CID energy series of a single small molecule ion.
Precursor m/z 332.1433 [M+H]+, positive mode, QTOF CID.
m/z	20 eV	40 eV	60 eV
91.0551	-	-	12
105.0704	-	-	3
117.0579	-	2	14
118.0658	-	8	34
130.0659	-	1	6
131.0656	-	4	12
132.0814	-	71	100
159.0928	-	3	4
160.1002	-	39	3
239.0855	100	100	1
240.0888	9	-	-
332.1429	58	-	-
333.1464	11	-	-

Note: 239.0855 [C11H15N2O2S+] is the top peak at low CE, replaced by 132.0814 [C9H10N+] once the energy is high.
fragments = 239.0855 C11H15N2O2S+, 160.1002 C10H12N2+, 132.0814 C9H10N+, 131.0656 C5H11N2S+, 118.0658 C8H8N+, 117.0579 C8H7N+, 91.0551 C7H7+
formula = C17H21N3O2S
smiles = CS(=O)(=O)N1CCN(CCc2ccccn2)Cc2ccccc21
